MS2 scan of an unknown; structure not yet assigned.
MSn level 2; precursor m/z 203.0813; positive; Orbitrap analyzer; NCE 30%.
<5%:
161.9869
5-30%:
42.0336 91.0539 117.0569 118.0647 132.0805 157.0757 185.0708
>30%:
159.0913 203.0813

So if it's [M+H]+, the molecule itself is 203.0813 - 1.0073 = 202.0740 Da.
Accurate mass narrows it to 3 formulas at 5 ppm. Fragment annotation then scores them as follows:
C11H10N2O2 -1.0 ppm, 98%
C8H14ClF3 +2.0 ppm, 0%
C6H11ClN6 +3.2 ppm, 3%
Note: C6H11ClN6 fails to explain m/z 159.0913, but C11H10N2O2 accounts for it as C10H11N2+.
The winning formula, C11H10N2O2, shows a -1.0 ppm deviation and RDBE 8.
Product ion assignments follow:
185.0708 C11H9N2O+, loss of water (H2O)
159.0913 C10H11N2+, loss of carbon dioxide (CO2)
157.0757 C10H9N2+, loss of formic acid (or H2O + CO) (CH2O2)
Cleavage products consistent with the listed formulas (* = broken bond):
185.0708 *C(=O)c1cnn(C)c1-c1ccccc1
159.0913 *c1cnn(C)c1-c1ccccc1
157.0757 *c1cnn(C)c1-c1ccccc1
Formula C11H10N2O2 - structure Cn1ncc(C(=O)O)c1-c1ccccc1.
